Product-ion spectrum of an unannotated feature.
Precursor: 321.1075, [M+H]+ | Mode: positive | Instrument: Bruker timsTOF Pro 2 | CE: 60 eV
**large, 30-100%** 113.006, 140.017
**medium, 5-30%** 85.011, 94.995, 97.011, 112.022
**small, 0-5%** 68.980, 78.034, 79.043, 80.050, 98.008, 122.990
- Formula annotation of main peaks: 140.017 C6H6NOS+; 113.006 C5H5OS+; 97.011 C5H5S+; 94.995 C5H3S+; 85.011 C4H5S+
- Assigned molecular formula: C16H17FN2O2S
- Determine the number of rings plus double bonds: 9
- Can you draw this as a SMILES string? C1(Oc2ccc(F)cc2)CCN(Cc2cc(C(N)=O)cs2)C1
